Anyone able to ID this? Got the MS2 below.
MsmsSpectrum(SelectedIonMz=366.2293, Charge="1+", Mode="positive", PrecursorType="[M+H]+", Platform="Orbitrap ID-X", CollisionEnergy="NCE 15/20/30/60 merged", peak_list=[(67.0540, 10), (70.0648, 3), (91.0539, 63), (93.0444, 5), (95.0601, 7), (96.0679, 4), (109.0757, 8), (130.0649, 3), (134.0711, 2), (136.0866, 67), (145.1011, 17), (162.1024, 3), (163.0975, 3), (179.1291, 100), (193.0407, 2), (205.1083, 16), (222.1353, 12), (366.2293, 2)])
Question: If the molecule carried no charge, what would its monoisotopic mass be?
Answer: 365.2216
Question: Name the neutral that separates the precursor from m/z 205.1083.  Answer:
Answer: C11H15N
Question: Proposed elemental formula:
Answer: C21H27N5O
Question: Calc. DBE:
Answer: 11
Question: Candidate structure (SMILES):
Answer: C(=O)(NC(CCC=C)c1ccccc1)N1CCN(c2nccnc2C)CC1
